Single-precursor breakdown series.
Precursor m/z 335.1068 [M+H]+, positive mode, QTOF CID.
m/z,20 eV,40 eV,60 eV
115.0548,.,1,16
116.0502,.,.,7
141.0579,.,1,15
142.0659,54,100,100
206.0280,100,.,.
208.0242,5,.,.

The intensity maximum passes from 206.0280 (C10H8NO2S+) at low energy to 142.0659 (C10H8N+) at high energy.
Note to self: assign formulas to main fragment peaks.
206.0280 C10H8NO2S+, 142.0659 C10H8N+
Write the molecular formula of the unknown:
C16H18N2O4S
Top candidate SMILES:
CC1(C(=O)O)CCCN1S(=O)(=O)Cc1cccc2cccnc12
